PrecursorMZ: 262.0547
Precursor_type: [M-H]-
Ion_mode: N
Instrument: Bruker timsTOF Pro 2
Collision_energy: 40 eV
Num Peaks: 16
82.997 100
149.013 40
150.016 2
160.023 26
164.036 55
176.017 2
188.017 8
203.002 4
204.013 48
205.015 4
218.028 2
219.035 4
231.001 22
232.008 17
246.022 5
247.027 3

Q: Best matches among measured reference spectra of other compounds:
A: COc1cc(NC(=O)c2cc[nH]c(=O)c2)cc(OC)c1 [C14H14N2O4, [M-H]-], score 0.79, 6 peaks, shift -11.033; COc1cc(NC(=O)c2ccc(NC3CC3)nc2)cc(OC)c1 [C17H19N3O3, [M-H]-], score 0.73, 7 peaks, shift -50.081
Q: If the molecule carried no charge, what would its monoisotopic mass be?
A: 263.0616
Q: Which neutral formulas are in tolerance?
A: C13H13NO3S (+1.4 ppm), C5H12ClF2N5O3 (+8.8 ppm), C13H10FNO4 (+9.8 ppm); 25 CHNOPSFCl formulas within 10 ppm
Q: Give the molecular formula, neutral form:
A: C13H13NO3S
Q: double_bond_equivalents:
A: 8
Q: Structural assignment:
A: COc1cc(NC(=O)c2ccsc2)cc(OC)c1
